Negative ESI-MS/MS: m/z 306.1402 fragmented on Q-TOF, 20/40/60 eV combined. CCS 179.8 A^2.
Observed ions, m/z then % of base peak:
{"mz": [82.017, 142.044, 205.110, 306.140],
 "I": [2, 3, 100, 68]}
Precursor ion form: [M-H]-
Which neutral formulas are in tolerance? C15H27Cl2NO (+1.6 ppm), C14H21N5OS (+2.6 ppm), C11H19F6N3 (-2.7 ppm), C16H22ClN3O (+7.6 ppm); 24 CHNOPSFCl formulas within 10 ppm
From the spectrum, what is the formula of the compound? C14H21N5OS
Propose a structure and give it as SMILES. CCCc1nnc(NC(=O)CCc2c(C)nn(C)c2C)s1
